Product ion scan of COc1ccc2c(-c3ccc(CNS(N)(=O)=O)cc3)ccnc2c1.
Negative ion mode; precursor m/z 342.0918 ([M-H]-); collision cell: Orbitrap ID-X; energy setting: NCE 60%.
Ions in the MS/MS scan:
Dominant: 61.9701 [NOS-] / 79.9807 [H2NO2S-]. Intermediate: 63.9620 [O2S-].
